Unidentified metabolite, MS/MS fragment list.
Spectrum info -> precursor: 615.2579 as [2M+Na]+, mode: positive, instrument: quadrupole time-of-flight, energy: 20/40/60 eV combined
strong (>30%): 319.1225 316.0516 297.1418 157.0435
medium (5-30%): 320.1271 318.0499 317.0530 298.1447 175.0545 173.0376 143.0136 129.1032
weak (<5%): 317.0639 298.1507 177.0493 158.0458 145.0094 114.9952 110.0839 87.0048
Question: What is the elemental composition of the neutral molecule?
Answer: C15H18F2N2O2
Question: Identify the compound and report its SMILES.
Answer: C1(N(C)C(=O)CCc2ccc(F)c(F)c2)CCN(C)C1=O
Question: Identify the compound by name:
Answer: 3-(3,4-difluorophenyl)-N-methyl-N-(1-methyl-2-oxopyrrolidin-3-yl)propanamide
